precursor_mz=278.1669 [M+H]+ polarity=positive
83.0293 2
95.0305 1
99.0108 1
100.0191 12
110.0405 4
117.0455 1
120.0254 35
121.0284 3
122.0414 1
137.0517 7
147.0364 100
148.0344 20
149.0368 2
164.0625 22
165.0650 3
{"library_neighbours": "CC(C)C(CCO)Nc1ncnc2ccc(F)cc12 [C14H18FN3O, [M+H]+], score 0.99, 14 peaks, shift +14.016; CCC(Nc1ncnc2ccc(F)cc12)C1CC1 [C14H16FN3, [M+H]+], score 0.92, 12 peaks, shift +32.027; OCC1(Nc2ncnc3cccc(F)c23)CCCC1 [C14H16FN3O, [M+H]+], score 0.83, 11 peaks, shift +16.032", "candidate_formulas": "C17H24ClN (-0.4 ppm), C15H20FN3O (+2.1 ppm), C13H25FNO2P (-3.9 ppm), C10H23N5O2S (+8.6 ppm); 10 CHNOPSFCl formulas within 10 ppm", "formula": "C15H20FN3O", "smiles": "CCC(CC(C)CO)Nc1ncnc2ccc(F)cc12", "instrument": "Bruker timsTOF Pro 2", "collision_energy": "60 eV", "ccs": "164.1"}
